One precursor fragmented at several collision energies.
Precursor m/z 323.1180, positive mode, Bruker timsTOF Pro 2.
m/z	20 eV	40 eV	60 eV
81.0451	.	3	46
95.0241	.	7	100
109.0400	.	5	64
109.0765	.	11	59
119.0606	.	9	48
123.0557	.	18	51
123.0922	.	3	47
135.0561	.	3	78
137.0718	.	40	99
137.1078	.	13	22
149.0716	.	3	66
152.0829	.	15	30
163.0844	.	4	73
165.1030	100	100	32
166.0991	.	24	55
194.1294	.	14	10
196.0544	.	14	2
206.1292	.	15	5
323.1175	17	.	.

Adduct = [M+H]+
Formula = C14H18N4O3S
Smiles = CCn1cc(C(=O)NCc2nc(C(=O)O)cs2)c(C(C)C)n1
